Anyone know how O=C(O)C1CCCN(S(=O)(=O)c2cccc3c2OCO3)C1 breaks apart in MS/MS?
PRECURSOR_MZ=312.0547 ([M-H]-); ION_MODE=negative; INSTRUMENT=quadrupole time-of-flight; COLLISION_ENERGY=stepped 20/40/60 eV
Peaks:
peak_mz: [268.0657, 312.0558, 184.9912, 91.0194, 123.0083, 238.0548, 200.0020, 121.0292, 156.9960, 155.9881]
y: [999, 245, 94, 83, 73, 57, 49, 32, 28, 20]
Ion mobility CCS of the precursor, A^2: 161.1
